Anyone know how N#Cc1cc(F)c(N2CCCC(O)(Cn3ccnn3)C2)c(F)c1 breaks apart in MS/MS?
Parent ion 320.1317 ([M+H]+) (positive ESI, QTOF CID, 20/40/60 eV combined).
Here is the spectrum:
strong (>30%): 167.0420 233.0888 251.0994 320.1322
medium (5-30%): 70.0406 165.0263 181.0576 205.0576
Ion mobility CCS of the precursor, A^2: 177.8
